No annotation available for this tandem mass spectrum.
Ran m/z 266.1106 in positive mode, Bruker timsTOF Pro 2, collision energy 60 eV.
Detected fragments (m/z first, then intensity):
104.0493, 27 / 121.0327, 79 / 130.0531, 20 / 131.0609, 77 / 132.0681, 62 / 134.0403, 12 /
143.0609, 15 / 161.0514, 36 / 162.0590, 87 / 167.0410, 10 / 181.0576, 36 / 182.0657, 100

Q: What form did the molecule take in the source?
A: [M+H]+
Q: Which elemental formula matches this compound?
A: C13H13F2N3O
Q: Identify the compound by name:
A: N-cyclopropyl-2-(difluoromethyl)-1-methyl-1H-1,3-benzodiazole-5-carboxamide
Q: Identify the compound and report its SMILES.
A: Cn1c(C(F)F)nc2cc(C(=O)NC3CC3)ccc21
